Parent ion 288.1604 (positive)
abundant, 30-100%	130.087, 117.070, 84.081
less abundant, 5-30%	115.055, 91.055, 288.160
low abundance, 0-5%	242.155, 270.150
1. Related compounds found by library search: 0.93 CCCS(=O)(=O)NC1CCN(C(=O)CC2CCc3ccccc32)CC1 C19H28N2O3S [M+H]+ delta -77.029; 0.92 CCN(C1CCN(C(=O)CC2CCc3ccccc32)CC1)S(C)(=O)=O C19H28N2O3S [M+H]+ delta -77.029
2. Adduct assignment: [M+H]+
3. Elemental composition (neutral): C17H21NO3
4. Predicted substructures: carboxylic acid; amide; benzene ring; piperidine
5. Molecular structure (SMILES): O=C(O)C1CCCCN1C(=O)CC1CCc2ccccc21
6. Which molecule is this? (2R)-1-[2-(2,3-dihydro-1H-inden-1-yl)acetyl]piperidine-2-carboxylic acid
7. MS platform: Bruker timsTOF Pro 2
8. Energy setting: 20/40/60 eV combined
9. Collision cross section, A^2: 165.7
